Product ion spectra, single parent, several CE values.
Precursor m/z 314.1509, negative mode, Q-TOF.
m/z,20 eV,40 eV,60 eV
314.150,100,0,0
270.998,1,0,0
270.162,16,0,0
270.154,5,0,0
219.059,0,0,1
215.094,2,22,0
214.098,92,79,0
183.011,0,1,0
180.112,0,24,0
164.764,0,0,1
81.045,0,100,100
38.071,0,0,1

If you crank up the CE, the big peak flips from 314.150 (C17H20N3O3-) to 81.045 (C4H5N2-).
Q: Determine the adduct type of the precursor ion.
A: [M-H]-
Q: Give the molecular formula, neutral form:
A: C17H21N3O3
Q: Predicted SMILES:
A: Cc1nn(C(C)(C)C)cc1C(=O)NCc1ccc(C(=O)O)cc1
